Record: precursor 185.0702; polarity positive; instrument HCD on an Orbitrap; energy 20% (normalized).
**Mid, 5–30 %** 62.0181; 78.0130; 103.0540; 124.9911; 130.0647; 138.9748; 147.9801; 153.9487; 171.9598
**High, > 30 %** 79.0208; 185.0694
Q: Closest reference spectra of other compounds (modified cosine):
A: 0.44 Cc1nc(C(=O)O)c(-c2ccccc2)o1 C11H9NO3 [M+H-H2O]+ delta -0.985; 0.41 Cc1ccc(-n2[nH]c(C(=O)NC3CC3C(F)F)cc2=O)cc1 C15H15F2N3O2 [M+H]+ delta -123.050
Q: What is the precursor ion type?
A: [M+H-H2O]+
Q: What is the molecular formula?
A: C11H10N2O2
Q: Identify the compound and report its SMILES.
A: Cc1c(-c2ccccc2)n[nH]c1C(=O)O
Q: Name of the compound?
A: 4-methyl-3-phenyl-1H-pyrazole-5-carboxylic acid
